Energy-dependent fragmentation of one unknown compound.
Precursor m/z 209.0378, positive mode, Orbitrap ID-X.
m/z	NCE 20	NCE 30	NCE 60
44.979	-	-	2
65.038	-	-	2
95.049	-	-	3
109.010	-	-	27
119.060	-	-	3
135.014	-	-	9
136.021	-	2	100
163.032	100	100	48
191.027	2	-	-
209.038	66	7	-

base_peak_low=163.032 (C8H7N2S+); base_peak_high=136.021 (C7H6NS+)
Question: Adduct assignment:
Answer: [M+H]+
Question: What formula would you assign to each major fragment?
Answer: 163.032 C8H7N2S+, 136.021 C7H6NS+
Question: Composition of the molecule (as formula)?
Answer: C9H8N2O2S
Question: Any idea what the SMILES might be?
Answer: c1(NCC(=O)O)nc2ccccc2s1
